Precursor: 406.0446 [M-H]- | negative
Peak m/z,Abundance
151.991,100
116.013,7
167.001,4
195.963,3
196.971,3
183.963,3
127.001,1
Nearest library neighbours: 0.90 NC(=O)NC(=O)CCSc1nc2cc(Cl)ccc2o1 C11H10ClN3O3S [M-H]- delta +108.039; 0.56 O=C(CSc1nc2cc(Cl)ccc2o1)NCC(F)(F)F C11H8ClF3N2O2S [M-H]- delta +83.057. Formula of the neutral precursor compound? C18H15ClFN3O3S. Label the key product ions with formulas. 195.963 C8H3ClNOS-; 151.991 C7H3ClNO-; 116.013 C7H2NO-. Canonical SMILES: NC(=O)CCN(C(=O)CSc1nc2cc(Cl)ccc2o1)c1ccc(F)cc1. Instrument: Bruker timsTOF Pro 2. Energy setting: 60 eV. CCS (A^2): 196.2.
